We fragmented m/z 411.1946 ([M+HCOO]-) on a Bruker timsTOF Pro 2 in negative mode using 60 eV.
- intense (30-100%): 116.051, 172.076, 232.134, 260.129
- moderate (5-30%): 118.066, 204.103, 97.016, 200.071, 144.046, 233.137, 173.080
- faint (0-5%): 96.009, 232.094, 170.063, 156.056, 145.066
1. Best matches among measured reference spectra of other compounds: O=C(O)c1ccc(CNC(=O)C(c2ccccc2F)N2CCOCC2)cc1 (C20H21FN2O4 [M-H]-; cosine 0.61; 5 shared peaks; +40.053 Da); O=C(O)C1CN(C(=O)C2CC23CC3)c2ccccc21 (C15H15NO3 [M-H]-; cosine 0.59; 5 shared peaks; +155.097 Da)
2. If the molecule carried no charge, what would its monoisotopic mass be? 366.1943
3. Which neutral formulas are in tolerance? C21H31ClO3 (+0.6 ppm), C17H32F2N2S2 (-3.0 ppm), C22H26N2O3 (+5.6 ppm), C14H27F5N2O3 (+6.0 ppm); 50 CHNOPSFCl formulas within 10 ppm
4. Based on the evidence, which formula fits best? C22H26N2O3
5. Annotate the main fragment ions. 232.134 C14H18NO2-; 172.076 C11H10NO-; 116.051 C8H6N-
6. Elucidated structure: CC(C)OCc1ccc(CNC(=O)C2CC(=O)N(c3ccccc3)C2)cc1
